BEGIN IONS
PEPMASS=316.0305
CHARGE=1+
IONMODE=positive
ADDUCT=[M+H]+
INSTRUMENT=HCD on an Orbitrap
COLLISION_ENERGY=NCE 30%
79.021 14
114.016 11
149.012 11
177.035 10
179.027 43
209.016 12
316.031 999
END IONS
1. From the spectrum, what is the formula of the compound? C15H10ClN3OS
2. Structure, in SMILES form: O=C(Nc1nc(-c2ccncc2)cs1)c1cccc(Cl)c1
